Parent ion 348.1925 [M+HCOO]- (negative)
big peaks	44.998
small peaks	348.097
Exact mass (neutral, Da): 303.1947. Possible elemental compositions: C17H25N3O2 (-1.3 ppm), C12H26ClN7 (+1.6 ppm), C10H22FN9O (+3.8 ppm); 5 CHNOPSFCl formulas within 5 ppm. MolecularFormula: C17H25N3O2. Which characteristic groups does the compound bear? methoxy; urea; pyridine. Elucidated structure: COc1ccncc1CNC(=O)NC1CC1C1CCCCC1. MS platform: Orbitrap ID-X. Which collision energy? 15% (normalized).
